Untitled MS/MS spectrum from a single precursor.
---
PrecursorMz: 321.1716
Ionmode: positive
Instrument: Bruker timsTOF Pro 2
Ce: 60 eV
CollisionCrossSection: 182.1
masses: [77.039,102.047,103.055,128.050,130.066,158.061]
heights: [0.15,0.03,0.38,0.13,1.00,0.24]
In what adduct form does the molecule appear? [M+H]+. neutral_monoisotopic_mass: 320.1637. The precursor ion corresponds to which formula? C19H21N4O+. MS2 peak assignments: 158.061 C10H8NO+, 130.066 C9H8N+, 128.050 C9H6N+, 77.039 C6H5+. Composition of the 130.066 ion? C9H8N+. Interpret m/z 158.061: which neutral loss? C9H13N3. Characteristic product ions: 77.039 = phenyl. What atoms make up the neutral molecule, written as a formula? C19H20N4O. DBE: 12. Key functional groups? amide, aniline nitrogen, benzene ring, pyridine, indole, pyrrolidine. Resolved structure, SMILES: Cn1ccc2ccc(C(=O)Nc3cccnc3N3CCCC3)cc21.
